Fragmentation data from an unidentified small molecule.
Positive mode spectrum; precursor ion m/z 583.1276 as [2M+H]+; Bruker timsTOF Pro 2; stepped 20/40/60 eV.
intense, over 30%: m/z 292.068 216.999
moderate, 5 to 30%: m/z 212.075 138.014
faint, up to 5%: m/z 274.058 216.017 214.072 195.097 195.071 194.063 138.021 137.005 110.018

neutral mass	291.0599
precursor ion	C22H35N2O8S4+
fragments	292.068 C11H18NO4S2+; 216.999 C8H9O3S2+; 212.075 C10H14NO2S+; 138.014 C7H6OS+; 137.005 C7H5OS+
formula	C11H17NO4S2
rdbe	4
groups	amide; sulfone; alcohol; thiophene
smiles	Cc1sc(C(=O)NCC(C)O)cc1CS(C)(=O)=O
name	N-[(2R)-2-hydroxypropyl]-4-(methanesulfonylmethyl)-5-methylthiophene-2-carboxamide
